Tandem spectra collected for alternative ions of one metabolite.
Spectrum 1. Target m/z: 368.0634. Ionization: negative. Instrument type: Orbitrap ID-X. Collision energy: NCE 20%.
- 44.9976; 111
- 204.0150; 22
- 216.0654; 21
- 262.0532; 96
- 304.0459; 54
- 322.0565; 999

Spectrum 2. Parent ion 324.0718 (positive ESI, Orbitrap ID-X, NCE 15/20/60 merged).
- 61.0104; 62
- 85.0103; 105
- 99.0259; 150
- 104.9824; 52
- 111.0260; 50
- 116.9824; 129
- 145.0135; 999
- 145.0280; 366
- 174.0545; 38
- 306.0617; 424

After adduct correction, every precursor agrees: 323.0652 from 368.0634 as [M+HCOO]-, 323.0645 from 324.0718 as [M+H]+.
Formula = C15H17NO3S2
Fragments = from the [M+HCOO]- precursor, 322.0565 C15H16NO3S2-; 304.0459 C15H14NO2S2-; 262.0532 C13H12NO3S-
Smiles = O=C(NCC1(O)CSCCSC1)c1cc2ccccc2o1
